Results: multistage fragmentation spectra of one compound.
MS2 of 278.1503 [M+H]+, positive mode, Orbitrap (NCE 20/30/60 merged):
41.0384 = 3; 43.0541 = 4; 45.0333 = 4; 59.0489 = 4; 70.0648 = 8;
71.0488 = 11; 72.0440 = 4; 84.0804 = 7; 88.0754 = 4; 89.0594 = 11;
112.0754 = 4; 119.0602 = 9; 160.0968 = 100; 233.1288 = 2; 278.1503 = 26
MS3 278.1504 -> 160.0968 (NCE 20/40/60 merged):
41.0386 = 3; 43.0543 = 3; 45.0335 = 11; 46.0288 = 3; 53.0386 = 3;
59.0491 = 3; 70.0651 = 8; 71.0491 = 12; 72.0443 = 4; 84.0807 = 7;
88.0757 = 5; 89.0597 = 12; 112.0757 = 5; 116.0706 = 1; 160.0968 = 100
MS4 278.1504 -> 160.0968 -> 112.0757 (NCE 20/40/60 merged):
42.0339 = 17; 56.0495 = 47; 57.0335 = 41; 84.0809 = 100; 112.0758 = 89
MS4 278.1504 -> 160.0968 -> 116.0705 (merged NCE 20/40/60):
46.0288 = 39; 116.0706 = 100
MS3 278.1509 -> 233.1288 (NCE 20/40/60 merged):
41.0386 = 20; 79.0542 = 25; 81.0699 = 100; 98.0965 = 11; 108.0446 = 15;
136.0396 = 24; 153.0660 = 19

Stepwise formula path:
C14H20N3O3+ -(C7H6N2)-> C7H14NO3+ -(CH4O2)-> C6H10NO+
C14H20N3O3+ -(C7H6N2)-> C7H14NO3+ -(C2H4O)-> C5H10NO2+
C14H20N3O3+ -(CH3NO)-> C13H17N2O2+
Which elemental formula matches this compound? C14H19N3O3
Any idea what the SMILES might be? CC(O)C(=O)NC(C)(CO)Cn1cnc2ccccc21
